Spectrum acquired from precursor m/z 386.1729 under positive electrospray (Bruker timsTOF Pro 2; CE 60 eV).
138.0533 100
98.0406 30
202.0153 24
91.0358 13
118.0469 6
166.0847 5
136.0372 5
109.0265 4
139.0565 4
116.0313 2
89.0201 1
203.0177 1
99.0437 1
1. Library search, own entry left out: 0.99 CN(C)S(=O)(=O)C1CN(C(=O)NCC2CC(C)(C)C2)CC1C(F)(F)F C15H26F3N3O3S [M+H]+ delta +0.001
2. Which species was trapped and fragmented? [M+H]+
3. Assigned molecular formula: C15H26F3N3O3S
4. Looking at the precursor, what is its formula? C15H27F3N3O3S+
5. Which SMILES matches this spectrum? CN(C)S(=O)(=O)C1CN(C(=O)NC2CCCCCC2)CC1C(F)(F)F
